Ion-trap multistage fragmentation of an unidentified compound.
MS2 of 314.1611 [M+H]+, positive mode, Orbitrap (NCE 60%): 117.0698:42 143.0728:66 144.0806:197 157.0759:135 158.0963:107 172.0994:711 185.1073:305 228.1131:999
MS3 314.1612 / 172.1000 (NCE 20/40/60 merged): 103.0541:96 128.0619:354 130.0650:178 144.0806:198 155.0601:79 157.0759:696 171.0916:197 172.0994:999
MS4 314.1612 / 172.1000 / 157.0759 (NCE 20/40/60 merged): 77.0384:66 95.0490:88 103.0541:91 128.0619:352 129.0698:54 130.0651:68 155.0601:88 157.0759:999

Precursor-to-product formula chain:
C16H20N5O2+, minus C5H8N3O2 gives C11H12N2+, minus CH3 gives C10H9N2+
{"formula": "C16H19N5O2", "smiles": "O=C1NCCN1C(=O)NCCc1ccc(-c2ccnn2C)cc1"}
